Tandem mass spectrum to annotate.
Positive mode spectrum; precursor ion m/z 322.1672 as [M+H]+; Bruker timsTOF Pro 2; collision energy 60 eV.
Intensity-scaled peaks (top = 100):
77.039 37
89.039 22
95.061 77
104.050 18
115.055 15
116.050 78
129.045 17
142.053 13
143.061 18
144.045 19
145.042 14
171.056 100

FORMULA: C18H19N5O
NAME: N-cyclopropyl-N-[(1-methyl-1H-imidazol-2-yl)methyl]-1-phenyl-1H-pyrazole-4-carboxamide
SMILES: Cn1ccnc1CN(C(=O)c1cnn(-c2ccccc2)c1)C1CC1
